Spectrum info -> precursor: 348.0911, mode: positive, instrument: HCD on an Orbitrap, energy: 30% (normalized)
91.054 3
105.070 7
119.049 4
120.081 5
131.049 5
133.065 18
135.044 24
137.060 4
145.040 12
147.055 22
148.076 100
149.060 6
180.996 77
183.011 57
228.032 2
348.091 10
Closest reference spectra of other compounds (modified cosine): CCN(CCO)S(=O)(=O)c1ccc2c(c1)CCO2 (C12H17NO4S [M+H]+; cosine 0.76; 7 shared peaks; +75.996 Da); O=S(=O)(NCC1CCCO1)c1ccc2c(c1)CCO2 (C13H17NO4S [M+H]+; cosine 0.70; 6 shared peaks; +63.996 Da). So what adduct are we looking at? [M+H]+. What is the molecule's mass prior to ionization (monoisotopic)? 347.0827. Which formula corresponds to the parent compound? C17H17NO5S. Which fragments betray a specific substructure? 91.054 = benzyl/tropylium. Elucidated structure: O=C(O)c1cccc(CCNS(=O)(=O)c2ccc3c(c2)CCO3)c1. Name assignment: 3-[2-(2,3-dihydro-1-benzofuran-5-sulfonamido)ethyl]benzoic acid.
